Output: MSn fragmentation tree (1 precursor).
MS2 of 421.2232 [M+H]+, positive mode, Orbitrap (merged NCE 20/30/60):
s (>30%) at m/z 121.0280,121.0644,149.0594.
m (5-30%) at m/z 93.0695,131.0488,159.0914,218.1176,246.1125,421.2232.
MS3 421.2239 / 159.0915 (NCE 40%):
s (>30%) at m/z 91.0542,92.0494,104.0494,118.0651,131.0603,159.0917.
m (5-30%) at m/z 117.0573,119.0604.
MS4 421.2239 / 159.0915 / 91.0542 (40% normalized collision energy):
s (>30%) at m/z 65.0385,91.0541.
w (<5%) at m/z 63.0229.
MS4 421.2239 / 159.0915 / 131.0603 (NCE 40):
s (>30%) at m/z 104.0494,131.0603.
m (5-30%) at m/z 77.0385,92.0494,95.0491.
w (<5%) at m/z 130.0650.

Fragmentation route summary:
C24H29N4O3+, minus C14H18N2O3 gives C10H11N2+, minus C3H4N2 gives C7H7+
C24H29N4O3+, minus C14H18N2O3 gives C10H11N2+, minus C2H4 gives C8H7N2+
Chemical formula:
C24H28N4O3
Assigned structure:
CCOc1ccccc1C(=O)N1CCCC1C(=O)NCc1nc2ccccc2n1CC
